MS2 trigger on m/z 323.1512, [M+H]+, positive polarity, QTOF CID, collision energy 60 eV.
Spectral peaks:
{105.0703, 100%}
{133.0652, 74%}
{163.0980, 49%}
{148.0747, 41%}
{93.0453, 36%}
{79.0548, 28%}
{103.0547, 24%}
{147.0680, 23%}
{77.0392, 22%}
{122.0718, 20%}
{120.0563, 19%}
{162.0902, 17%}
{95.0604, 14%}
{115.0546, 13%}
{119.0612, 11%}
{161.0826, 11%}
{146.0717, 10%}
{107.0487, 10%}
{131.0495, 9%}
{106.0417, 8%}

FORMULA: C18H18N4O2
FRAGMENTS: 163.0980 C8H11N4+, 133.0652 C9H9O+, 105.0703 C8H9+
GROUPS: amide, phenol, benzene ring, pyridine, pyrazole
SMILES: C1Cc2cccc(O)c2C1C(=O)Nc1cnc2c(c1)c(C)nn2C
